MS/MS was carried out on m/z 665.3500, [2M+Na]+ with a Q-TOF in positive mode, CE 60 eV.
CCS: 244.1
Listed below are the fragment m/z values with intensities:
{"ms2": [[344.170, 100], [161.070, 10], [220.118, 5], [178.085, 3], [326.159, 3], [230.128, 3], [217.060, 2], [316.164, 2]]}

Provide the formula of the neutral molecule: C15H23N5O3
Rings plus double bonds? 7
Substructure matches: amide; alcohol
Proposed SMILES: CCC(NC(=O)c1nnn(Cc2cc(C)no2)c1C)C(C)(C)O
